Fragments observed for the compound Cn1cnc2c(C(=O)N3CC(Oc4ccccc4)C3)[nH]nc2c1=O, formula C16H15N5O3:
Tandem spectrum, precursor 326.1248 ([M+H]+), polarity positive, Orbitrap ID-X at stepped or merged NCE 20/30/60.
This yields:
[
42.0337|13.4 C2H4N+
79.0540|4.0 C6H7+
105.0698|11.6 C8H9+
107.0490|5.5 C7H7O+
133.0649|22.9 C9H9O+
150.0915|5.1 C9H12NO+
190.0726|5.2 C8H8N5O+
194.0675|9.2 C7H8N5O2+
195.0514|100.0
227.1182|2.9
255.1133|3.6
326.1254|40.2 C16H16N5O3+
]
